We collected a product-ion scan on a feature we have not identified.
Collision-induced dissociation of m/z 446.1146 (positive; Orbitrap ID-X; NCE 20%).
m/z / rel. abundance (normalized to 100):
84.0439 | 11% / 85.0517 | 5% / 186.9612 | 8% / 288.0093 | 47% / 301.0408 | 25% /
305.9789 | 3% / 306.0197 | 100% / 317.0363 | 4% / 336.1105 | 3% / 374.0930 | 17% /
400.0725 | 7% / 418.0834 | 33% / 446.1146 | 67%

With [M+H]+ as the ion type, we get M = 446.1146 - 1.0073 = 445.1073.
Of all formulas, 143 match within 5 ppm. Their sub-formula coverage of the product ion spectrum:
C11H23F3N3O10P 0.0 ppm, 99%
C17H24N3O7PS +0.1 ppm, 99%
C18H24ClN3O6S -0.2 ppm, 99%
C18H24ClN3O6S and C11H23F3N3O10P explain the fragments about equally well. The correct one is C18H24ClN3O6S (-0.2 ppm, RDBE 8).
What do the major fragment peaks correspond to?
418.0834 C16H21ClN3O6S+, loss of ethylene (C2H4)
400.0725 C16H19ClN3O5S+, loss of ethanol (C2H6O)
374.0930 C15H21ClN3O4S+, loss of C3H4O2
317.0363 C12H14ClN2O4S+, loss of C6H11NO2
301.0408 C12H14ClN2O3S+, loss of C6H11NO3
288.0093 C11H11ClNO4S+, loss of C7H14N2O2
186.9612 C7H4ClO2S+, loss of C11H21N3O4
85.0517 C4H7NO+, loss of C14H18ClN2O5S
84.0439 C4H6NO+, loss of C14H19ClN2O5S
Annotation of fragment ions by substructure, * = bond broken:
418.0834 *OC(=O)N1CCN(C(=O)c2ccc(Cl)c(S(=O)(=O)N3CCOCC3)c2)CC1
400.0725 *C(=O)N1CCN(C(=O)c2ccc(Cl)c(S(=O)(=O)N3CCOCC3)c2)CC1
374.0930 *N1CCN(C(=O)c2ccc(Cl)c(S(=O)(=O)N3CCOCC3)c2)CC1
288.0093 *C(=O)c1ccc(Cl)c(S(=O)(=O)N2CCOCC2)c1
Formula C18H24ClN3O6S - structure CCOC(=O)N1CCN(C(=O)c2ccc(Cl)c(S(=O)(=O)N3CCOCC3)c2)CC1.
